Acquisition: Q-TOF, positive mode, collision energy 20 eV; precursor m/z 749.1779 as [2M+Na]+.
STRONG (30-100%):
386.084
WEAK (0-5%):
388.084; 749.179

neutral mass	363.0941
formula	C18H18FNO4S
